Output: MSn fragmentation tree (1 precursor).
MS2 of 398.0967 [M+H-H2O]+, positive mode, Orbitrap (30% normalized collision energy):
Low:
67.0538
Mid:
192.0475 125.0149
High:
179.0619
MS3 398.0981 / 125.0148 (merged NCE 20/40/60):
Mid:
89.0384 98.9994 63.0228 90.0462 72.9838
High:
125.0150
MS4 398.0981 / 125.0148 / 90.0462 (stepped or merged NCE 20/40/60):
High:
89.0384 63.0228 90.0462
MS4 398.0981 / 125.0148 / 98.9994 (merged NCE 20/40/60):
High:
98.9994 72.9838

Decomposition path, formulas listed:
C22H21ClNO2S+, minus C15H15NO2S gives C7H6Cl+, minus Cl gives C7H6+
C22H21ClNO2S+, minus C15H15NO2S gives C7H6Cl+, minus C2H2 gives C5H4Cl+
1. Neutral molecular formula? C22H22ClNO3S
2. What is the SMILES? O=C(NCC(O)(c1ccsc1)c1ccco1)C1(c2ccc(Cl)cc2)CCCC1
